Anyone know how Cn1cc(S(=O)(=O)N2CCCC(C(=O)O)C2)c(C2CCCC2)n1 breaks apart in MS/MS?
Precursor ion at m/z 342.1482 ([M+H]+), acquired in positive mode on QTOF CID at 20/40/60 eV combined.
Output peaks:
mz[84.081]=0.047 mz[109.077]=0.150 mz[141.049]=0.098 mz[145.007]=0.085 mz[151.033]=0.087 mz[151.124]=0.068 mz[153.049]=0.075 mz[177.049]=0.088 mz[213.070]=0.130 mz[296.143]=0.275 mz[324.138]=0.138 mz[342.150]=1.000
CCS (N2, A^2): 177.2
